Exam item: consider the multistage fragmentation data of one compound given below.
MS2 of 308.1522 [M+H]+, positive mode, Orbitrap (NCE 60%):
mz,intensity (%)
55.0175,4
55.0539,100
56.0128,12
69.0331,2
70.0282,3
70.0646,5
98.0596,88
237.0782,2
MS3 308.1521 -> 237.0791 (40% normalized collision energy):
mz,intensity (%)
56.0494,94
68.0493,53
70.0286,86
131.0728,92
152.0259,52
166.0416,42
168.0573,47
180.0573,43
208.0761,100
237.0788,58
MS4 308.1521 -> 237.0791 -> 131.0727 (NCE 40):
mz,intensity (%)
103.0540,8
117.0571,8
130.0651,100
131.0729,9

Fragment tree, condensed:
C16H23ClN3O+ -(C4H9N)-> C12H14ClN2O+ -(C3H5ClNO)-> C9H9N+
Formula: C16H22ClN3O
Smiles: Cc1ccc(Cl)cc1N1CCN(C(=O)N2CCCC2)CC1
